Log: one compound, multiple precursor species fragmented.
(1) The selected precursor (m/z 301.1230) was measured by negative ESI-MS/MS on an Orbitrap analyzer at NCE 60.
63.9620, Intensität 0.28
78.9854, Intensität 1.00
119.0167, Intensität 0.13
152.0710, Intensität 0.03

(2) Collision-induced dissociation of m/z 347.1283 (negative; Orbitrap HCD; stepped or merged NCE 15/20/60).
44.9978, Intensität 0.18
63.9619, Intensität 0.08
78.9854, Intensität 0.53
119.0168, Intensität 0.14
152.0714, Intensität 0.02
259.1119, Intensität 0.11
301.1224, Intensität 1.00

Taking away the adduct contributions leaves 302.1303 from 301.1230 as [M-H]-, 302.1301 from 347.1283 as [M+HCOO]-.
Formula	C13H22N2O4S
Fragments	from the [M+HCOO]- precursor, 301.1224 C13H21N2O4S-; 259.1119 C11H19N2O3S-; 119.0168 C4H7O2S-; 78.9854 CH3O2S-; 63.9619 O2S-
Smiles	CC(=O)N1CCCCC1C(=O)NCC1(S(C)(=O)=O)CC1
